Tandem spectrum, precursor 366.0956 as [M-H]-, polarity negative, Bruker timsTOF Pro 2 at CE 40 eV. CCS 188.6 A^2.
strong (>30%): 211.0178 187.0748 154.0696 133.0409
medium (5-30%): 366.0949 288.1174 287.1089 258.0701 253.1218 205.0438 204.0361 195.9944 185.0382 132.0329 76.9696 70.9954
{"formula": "C16H21N3O3S2", "smiles": "CCCCc1nc(C)c(C(=O)Nc2cccc(NS(C)(=O)=O)c2)s1", "name": "2-butyl-N-(3-methanesulfonamidophenyl)-4-methyl-1,3-thiazole-5-carboxamide"}
